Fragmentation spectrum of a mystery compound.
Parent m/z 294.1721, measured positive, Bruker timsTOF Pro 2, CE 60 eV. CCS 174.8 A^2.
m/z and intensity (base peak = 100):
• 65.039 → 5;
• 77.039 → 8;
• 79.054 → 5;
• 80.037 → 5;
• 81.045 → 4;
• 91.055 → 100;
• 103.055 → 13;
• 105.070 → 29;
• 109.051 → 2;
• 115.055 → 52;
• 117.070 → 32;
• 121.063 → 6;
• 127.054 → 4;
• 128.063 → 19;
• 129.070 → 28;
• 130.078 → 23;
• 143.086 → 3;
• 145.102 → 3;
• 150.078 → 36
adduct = [M+H]+
fragments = 150.078 C6H8N5+, 117.070 C9H9+, 115.055 C9H7+, 105.070 C8H9+, 91.055 C7H7+
formula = C17H19N5
rdbe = 11
groups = aniline nitrogen; benzene ring
smiles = C1(c2ccccc2)C(Nc2ccc3nnc(C)n3n2)C1(C)C
name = rac-N-[(1R,3S)-2,2-dimethyl-3-phenylcyclopropyl]-3-methyl-[1,2,4]triazolo[4,3-b]pyridazin-6-amine
